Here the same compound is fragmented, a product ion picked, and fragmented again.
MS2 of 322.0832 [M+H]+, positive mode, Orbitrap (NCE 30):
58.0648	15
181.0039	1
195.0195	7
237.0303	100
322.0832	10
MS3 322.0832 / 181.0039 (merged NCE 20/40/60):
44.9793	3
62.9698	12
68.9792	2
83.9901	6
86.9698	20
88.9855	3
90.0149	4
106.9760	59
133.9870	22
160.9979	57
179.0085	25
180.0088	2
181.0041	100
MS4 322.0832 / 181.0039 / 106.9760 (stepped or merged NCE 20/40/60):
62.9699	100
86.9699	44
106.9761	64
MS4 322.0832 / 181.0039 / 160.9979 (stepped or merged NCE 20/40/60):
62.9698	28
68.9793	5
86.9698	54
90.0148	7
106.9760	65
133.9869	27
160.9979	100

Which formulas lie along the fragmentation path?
C12H15F3N3O2S+, minus C7H11NO2 gives C5H4F3N2S+, minus FH gives C5H3F2N2S+
formula	C12H14F3N3O2S
name	N-cyclopropyl-4-[4-(trifluoromethyl)-1,3-thiazol-2-yl]morpholine-2-carboxamide
smiles	O=C(NC1CC1)C1CN(c2nc(C(F)(F)F)cs2)CCO1
